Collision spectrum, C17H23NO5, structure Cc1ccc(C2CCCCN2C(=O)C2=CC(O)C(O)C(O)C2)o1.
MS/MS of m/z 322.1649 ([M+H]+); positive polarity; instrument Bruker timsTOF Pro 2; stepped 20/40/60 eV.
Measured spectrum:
83.0500,6; 84.0812,3; 91.0554,9; 93.0707,3; 95.0497,5; 111.0447,7;
131.0862,9; 139.0395,4; 147.0812,2; 149.0968,100; 157.0489,3; 240.1239,26;
304.1532,2; 322.1655,53
CCS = 165.5
